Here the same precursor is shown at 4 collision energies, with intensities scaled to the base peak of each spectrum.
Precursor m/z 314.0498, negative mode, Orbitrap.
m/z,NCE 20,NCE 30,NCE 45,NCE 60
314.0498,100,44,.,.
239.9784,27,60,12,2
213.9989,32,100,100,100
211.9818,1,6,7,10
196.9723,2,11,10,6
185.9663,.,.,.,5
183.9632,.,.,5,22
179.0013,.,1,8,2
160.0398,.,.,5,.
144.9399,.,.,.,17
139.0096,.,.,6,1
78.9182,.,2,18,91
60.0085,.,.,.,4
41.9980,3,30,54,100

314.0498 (C12H17BrN3O2-) rules the low-energy spectrum, and 41.9980 (CNO-) rules the high-energy one.
{"adduct": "[M-H]-", "fragments": "239.9784 C8H7BrN3O-; 213.9989 C7H9BrN3-; 196.9723 C7H6BrN2-; 183.9632 C6H5BrN2-; 144.9399 C3H2BrN2-; 78.9182 Br-; 41.9980 CNO-", "formula": "C12H18BrN3O2", "smiles": "CC(C)(C)OC(=O)N1CCCC1c1ncc(Br)[nH]1"}
